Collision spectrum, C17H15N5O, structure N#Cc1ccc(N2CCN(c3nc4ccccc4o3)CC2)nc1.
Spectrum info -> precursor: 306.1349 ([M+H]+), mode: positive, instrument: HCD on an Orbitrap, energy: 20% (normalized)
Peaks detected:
(114.0912 30)
(146.0710 227) (C8H8N3+)
(161.0707 55) (C9H9N2O+)
(172.0867 130) (C10H10N3+)
(306.1344 1000) (C17H16N5O+)
